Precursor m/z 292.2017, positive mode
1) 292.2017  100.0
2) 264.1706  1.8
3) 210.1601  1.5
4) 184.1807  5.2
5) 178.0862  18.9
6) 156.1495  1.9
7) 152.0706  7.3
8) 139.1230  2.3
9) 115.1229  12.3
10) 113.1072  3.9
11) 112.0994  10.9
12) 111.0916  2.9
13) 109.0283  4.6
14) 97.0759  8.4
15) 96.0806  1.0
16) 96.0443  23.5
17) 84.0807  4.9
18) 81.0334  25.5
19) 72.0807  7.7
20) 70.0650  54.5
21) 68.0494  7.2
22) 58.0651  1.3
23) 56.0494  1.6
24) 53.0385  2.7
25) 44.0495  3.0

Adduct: [M+H]+
Formula: C16H25N3O2
Diagnostic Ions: 70.0650 = pyrrolinium (proline/pyrrolidine immonium)
Smiles: CCN1CCN(C2CCN(C(=O)Cc3ccco3)C2)CC1
Instrument: Orbitrap ID-X
Collision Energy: NCE 20/45/60 merged
